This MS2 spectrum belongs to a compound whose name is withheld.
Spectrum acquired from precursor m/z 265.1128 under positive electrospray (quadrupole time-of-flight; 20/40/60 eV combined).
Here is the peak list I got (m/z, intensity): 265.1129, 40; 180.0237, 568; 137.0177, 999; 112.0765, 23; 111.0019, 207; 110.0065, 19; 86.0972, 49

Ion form [M+H]+; neutral M computed as 265.1128 - 1.0073 = 264.1055.
Within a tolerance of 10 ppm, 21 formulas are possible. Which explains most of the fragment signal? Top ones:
C6H15F3N4O4 +3.7 ppm, 33%
C12H16N4OS +3.9 ppm, 100%
C11H18ClFN2O2 +5.5 ppm, 88%
With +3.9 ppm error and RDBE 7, C12H16N4OS fits the fragments better than the alternatives.
Reading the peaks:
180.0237 C7H6N3OS+, loss of C5H11N
137.0177 C6H5N2S+, loss of C6H12N2O
86.0972 C5H12N+, loss of C7H5N3OS
Bond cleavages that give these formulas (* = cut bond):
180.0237 *C(=O)NCc1cn2ccsc2n1
137.0177 *Cc1cn2ccsc2n1
86.0972 *N(CC)C1CC1
Assigned: 3-cyclopropyl-3-ethyl-1-({imidazo[2,1-b][1,3]thiazol-6-yl}methyl)urea / C12H16N4OS / CCN(C(=O)NCc1cn2ccsc2n1)C1CC1
